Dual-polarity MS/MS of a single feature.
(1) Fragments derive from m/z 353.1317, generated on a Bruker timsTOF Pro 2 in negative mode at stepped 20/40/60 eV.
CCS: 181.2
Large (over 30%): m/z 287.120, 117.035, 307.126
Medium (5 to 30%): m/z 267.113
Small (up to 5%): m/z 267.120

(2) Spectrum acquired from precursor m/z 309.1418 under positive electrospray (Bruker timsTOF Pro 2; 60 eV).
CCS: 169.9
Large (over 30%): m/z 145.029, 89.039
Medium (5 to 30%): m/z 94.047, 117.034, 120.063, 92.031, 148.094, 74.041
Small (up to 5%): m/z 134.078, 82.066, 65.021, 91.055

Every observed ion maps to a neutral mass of 308.1335 from 353.1317 as [M+HCOO]-; 308.1345 from 309.1418 as [M+H]+.
{"formula": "C16H18F2N2O2", "fragments": "from the [M+H]+ precursor, 145.029 C9H5O2+; 120.063 C5H8F2N+; 117.034 C8H5O+; 94.047 C3H6F2N+; 89.039 C7H5+", "smiles": "O=C(NCC1CCCN1CC(F)F)c1coc2ccccc12"}
